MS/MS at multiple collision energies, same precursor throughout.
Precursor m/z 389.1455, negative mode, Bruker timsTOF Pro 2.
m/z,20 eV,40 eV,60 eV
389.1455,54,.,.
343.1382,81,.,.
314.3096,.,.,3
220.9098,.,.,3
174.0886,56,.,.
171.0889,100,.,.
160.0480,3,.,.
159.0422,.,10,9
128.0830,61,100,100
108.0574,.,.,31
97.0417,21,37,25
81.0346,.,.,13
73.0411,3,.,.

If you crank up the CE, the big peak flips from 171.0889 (C6H11N4O2-) to 128.0830 (C5H10N3O-).
- Precursor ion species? [M+HCOO]-
- Exercise: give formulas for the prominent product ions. 343.1382 C15H18F3N4O2-; 171.0889 C6H11N4O2-; 159.0422 C8H6F3-; 128.0830 C5H10N3O-
- Suggest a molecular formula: C15H19F3N4O2
- What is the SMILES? CNC(=O)NC1CN(C(=O)NCCc2ccc(C(F)(F)F)cc2)C1
